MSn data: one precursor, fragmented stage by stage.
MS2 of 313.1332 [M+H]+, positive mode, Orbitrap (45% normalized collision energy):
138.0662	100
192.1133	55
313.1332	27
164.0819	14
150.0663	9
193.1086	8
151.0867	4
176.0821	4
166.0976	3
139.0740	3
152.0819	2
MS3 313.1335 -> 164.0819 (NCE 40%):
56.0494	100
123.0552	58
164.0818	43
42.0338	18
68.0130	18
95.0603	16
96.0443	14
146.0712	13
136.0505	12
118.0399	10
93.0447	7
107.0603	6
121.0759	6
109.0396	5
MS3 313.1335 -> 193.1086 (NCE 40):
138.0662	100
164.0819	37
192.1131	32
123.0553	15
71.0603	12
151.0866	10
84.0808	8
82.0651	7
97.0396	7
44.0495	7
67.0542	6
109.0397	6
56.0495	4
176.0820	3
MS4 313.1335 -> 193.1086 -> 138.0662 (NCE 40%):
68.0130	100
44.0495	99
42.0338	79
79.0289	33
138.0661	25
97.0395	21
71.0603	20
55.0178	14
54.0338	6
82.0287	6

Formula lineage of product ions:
C13H21N4O3S+ -(C5H11NO2S)-> C8H10N3O+
C13H21N4O3S+ -(C4H8O2S)-> C9H13N4O+ -(C3H5N)-> C6H8N3O+
FORMULA	C13H20N4O3S
SMILES	c1(OC)cc(N2CCC(NS(=O)(=O)C3CC3)CC2)ncn1
